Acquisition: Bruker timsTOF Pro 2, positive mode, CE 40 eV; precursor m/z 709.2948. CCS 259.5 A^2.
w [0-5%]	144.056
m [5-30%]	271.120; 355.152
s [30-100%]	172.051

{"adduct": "[2M+H]+", "neutral_mass": "354.1440", "formula": "C17H18N6O3", "groups": "amide; benzene ring; morpholine", "smiles": "C(=O)(c1cccc(-c2ncn[nH]2)c1)N1CCOC(C)C1c1nc(C)no1", "name": "(2R,3S)-2-methyl-3-(3-methyl-1,2,4-oxadiazol-5-yl)-4-[3-(1H-1,2,4-triazol-5-yl)benzoyl]morpholine"}
